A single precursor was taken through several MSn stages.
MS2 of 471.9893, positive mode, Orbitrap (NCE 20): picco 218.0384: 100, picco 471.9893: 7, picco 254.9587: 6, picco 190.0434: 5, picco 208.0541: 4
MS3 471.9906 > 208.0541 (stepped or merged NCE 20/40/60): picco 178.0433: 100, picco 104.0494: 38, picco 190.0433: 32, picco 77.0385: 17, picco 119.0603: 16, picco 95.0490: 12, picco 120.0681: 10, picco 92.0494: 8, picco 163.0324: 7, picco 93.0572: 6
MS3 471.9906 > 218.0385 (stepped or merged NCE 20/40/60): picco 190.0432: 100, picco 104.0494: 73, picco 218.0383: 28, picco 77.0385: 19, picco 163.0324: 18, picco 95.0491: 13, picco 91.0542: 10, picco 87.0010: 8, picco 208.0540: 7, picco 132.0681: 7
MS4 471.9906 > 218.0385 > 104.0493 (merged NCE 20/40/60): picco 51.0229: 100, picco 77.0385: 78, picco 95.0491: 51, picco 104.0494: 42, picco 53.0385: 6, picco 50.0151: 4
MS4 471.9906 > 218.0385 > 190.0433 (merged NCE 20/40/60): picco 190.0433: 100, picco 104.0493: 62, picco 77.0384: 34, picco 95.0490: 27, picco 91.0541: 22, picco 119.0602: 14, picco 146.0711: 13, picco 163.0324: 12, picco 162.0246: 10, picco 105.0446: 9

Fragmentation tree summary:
C19H15BrN5OS2+ -(C9H7BrN2S)-> C10H8N3OS+ -(CO)-> C9H8N3S+
{"adduct": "[M+H]+", "formula": "C19H14BrN5OS2", "name": "N-[4-(4-bromophenyl)-1,3-thiazol-2-yl]-2-[(1-phenyl-1H-1,2,4-triazol-3-yl)sulfanyl]acetamide", "smiles": "O=C(CSc1ncn(-c2ccccc2)n1)Nc1nc(-c2ccc(Br)cc2)cs1"}
